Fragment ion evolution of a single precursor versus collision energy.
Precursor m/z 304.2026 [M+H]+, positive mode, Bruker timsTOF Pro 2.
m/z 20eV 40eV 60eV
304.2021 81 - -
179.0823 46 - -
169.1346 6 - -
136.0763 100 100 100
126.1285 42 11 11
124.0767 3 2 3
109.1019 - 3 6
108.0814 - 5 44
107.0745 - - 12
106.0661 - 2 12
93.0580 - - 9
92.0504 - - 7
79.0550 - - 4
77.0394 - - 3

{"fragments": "179.0823 C9H11N2O2+, 136.0763 C8H10NO+, 126.1285 C8H16N+, 108.0814 C7H10N+, 107.0745 C7H9N+, 106.0661 C7H8N+", "formula": "C17H25N3O2", "smiles": "Cc1ccc(CNC(=O)N2CC3CCCC(C3)C2)c(=O)n1C"}
